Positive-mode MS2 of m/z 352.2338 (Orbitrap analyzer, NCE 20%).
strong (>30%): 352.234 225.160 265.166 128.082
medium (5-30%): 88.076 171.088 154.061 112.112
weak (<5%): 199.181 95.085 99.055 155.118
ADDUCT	[M+H]+
CANDIDATE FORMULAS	C15H31F2N5S (-0.9 ppm), C11H30N9O2P (+1.5 ppm), C17H29N5O3 (-1.5 ppm), C16H33NO7 (+2.3 ppm), C17H32ClF2N3 (+3.5 ppm); 8 CHNOPSFCl formulas within 5 ppm
FORMULA	C17H29N5O3
SMILES	Cc1noc(CCNC(=O)NCC2(N3CCOCC3)CCCCC2)n1
